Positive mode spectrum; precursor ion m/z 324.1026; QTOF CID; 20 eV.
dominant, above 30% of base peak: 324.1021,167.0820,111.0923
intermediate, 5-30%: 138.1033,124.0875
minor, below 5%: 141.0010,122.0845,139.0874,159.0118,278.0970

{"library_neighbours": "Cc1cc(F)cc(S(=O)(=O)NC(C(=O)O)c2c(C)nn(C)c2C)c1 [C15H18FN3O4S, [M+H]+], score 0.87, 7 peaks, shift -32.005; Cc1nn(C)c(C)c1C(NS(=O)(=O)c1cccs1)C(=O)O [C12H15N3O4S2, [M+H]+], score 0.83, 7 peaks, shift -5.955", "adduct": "[M+H]+", "formula": "C14H17N3O4S", "fragments": "167.0820 C8H11N2O2+; 138.1033 C7H12N3+; 111.0923 C6H11N2+", "rdbe": "8", "groups": "carboxylic acid, sulfonamide, benzene ring, pyrazole", "smiles": "Cc1nn(C)c(C)c1C(NS(=O)(=O)c1ccccc1)C(=O)O"}
